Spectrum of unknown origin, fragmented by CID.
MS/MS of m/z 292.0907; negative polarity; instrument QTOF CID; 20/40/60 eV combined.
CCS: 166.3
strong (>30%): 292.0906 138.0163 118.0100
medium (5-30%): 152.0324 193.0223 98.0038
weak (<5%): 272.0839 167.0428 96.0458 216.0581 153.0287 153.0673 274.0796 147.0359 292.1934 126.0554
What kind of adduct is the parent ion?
[M-H]-
Neutral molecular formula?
C14H13F2N3O2
Does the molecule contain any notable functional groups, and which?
amide; lactam; nitrile; benzene ring; aryl fluoride
Structural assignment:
N#Cc1c(F)cc(CNC(=O)C2CCCC(=O)N2)cc1F
